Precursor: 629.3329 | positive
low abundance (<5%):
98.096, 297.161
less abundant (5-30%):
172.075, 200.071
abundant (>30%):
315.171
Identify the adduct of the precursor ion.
[2M+H]+
What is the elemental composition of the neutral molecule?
C18H22N2O3
Can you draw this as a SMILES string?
Cc1c(C(=O)N2CCCC(C)(O)C2)c2ccccc2n(C)c1=O
Instrument:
Bruker timsTOF Pro 2
Energy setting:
stepped 20/40/60 eV
Collision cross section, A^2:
238.9
